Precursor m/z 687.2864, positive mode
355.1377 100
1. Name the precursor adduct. [2M+Na]+
2. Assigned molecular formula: C16H20N4O4
3. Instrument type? Bruker timsTOF Pro 2
4. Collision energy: 40 eV
5. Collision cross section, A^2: 246.7
